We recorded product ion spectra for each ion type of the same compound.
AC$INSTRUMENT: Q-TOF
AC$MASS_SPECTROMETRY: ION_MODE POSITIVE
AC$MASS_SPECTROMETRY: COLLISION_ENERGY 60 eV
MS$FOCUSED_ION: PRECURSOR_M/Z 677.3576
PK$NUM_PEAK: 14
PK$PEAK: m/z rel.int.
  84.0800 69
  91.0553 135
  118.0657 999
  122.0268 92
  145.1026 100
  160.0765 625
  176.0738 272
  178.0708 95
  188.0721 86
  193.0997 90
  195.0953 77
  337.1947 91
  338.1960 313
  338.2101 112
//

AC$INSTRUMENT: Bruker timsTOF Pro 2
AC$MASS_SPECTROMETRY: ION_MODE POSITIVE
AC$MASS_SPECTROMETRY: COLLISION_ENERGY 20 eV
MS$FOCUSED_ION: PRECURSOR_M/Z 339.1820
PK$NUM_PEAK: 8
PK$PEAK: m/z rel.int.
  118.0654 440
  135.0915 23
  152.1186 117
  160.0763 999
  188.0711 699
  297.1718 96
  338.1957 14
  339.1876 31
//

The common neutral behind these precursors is 338.1752 from 677.3576 as [2M+H]+; 338.1747 from 339.1820 as [M+H]+.
Q: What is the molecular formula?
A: C19H22N4O2
Q: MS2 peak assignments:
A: from the [2M+H]+ precursor, 188.0721 C11H10NO2+, 176.0738 C10H10NO2+, 160.0765 C10H10NO+, 118.0657 C8H8N+, 91.0553 C7H7+
Q: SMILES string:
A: Cn1cc(C2CCCN2C(=O)C2Cc3ccccc3N2C(C)=O)cn1
